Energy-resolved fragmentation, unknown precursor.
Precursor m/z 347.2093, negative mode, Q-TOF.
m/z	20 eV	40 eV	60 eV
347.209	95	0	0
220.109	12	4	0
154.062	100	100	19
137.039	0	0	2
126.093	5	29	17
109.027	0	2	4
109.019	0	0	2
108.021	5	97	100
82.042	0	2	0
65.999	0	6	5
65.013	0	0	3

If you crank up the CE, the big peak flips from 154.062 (C6H8N3O2-) to 108.021 (C4H2N3O-).
1. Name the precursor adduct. [M-H]-
2. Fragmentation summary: 220.109 C11H14N3O2-, 154.062 C6H8N3O2-, 126.093 C7H12NO-, 108.021 C4H2N3O-
3. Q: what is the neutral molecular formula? C18H28N4O3
4. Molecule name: ethyl 2-(1-cyclohexanecarbonylpiperidin-4-yl)-3-imino-2,3-dihydro-1H-pyrazole-4-carboxylate
5. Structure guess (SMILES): CCOC(=O)c1c[nH]n(C2CCN(C(=O)C3CCCCC3)CC2)c1=N
